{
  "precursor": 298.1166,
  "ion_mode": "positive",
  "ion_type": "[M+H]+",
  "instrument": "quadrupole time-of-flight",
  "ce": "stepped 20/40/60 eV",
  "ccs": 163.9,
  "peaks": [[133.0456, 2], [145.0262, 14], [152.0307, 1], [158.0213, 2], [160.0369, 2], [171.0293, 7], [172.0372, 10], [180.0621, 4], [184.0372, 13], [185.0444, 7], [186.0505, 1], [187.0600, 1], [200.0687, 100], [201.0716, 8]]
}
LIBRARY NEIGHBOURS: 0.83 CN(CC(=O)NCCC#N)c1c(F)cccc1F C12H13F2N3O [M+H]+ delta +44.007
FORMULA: C14H14F3N3O
SMILES: C1CCc2c(F)c(F)cc(F)c2N1Cc1nnc(CC)o1
